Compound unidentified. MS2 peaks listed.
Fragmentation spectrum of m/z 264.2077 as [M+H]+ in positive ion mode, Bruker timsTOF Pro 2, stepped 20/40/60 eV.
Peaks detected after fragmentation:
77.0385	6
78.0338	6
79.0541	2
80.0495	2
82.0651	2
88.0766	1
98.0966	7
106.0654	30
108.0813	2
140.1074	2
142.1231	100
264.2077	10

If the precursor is [M+H]+, then M = 264.2077 - 1.0073 = 263.2004 Da.
Neutral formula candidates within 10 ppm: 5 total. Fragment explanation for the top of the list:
C12H26FN3O2 -1.8 ppm, 67%
C15H25N3O +2.5 ppm, 99%
C13H30NO2P -3.8 ppm, 67%
On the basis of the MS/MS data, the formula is C15H25N3O (+2.5 ppm; 5 rings and double bonds).
Fragment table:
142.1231 C8H16NO+, loss of C7H10N2
106.0654 C7H8N+, loss of C8H18N2O
98.0966 C6H12N+, loss of C9H14N2O
78.0338 C5H4N+, loss of C10H22N2O
77.0385 C6H5+, loss of C9H21N3O
Fragment-to-structure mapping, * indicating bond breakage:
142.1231 *CC1CCN(CCO)CC1
106.0654 *C(C)c1cccnc1
78.0338 *c1cccnc1
Spectrum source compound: CC(NCC1CCN(CCO)CC1)c1cccnc1, C15H25N3O.
